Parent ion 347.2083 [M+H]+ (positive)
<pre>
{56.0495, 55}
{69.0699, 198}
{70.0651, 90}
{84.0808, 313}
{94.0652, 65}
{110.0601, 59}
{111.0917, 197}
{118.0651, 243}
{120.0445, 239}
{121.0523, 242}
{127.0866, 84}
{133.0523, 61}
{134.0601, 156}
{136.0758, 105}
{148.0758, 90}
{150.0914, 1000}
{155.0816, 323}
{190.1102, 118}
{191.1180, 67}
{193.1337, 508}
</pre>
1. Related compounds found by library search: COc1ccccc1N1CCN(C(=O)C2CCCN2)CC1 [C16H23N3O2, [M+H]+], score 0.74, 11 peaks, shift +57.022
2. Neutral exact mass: 346.2005
3. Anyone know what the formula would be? C18H26N4O3
4. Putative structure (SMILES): COc1ccccc1N1CCN(C(=O)NC2CCCCNC2=O)CC1
5. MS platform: Orbitrap ID-X
6. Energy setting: 60% (normalized)
